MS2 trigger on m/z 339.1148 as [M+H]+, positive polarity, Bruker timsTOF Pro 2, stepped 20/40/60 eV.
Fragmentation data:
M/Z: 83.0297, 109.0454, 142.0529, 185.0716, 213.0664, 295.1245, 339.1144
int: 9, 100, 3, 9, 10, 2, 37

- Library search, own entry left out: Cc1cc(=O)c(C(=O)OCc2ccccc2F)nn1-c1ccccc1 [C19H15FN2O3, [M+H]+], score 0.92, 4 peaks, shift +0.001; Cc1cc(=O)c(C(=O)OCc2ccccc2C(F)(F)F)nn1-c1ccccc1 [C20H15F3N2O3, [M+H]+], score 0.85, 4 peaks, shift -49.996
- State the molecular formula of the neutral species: C19H15FN2O3
- Structure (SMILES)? Cc1cc(=O)c(C(=O)OCc2cccc(F)c2)nn1-c1ccccc1
